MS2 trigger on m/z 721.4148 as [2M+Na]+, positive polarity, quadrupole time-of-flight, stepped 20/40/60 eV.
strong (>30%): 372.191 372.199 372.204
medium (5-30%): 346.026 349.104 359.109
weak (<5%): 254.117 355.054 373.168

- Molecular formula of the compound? C17H27N5O3
- Please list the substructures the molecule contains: ester, amide, tertiary amine, pyrimidine
- Elucidated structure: CCOC(=O)c1cnc(N2CCCN(CC(=O)N(C)C)CC2)nc1C
